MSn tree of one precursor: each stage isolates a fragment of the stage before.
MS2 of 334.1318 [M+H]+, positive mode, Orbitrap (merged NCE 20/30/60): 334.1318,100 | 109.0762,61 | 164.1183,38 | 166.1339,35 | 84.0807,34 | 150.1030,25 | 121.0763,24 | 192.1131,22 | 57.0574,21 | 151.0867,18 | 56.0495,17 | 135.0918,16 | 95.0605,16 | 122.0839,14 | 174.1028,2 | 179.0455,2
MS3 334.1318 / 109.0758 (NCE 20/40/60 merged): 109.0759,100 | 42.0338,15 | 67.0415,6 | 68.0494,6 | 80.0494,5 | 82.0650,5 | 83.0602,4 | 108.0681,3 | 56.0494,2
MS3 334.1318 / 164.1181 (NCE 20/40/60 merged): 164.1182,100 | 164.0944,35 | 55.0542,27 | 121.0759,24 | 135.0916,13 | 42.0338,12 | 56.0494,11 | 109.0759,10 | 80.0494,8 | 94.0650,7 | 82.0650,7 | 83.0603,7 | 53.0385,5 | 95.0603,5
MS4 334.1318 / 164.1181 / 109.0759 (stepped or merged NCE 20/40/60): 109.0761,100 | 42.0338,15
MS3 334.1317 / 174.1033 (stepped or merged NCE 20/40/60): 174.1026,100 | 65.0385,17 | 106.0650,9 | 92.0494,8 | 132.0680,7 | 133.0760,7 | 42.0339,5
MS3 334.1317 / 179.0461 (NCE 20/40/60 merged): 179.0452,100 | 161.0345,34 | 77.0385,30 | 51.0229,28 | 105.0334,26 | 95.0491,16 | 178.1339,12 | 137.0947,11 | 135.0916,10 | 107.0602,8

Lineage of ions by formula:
C17H21ClN3O2+, minus C11H12ClNO2 gives C6H9N2+
C17H21ClN3O2+, minus C8H7ClO2 gives C9H14N3+, minus C3H5N gives C6H9N2+
C17H21ClN3O2+, minus C7H9ClO2 gives C10H12N3+
Question: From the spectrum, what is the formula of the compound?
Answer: C17H20ClN3O2
Question: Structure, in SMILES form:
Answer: Cn1cc(C2CCN(C(=O)COc3ccccc3Cl)CC2)cn1
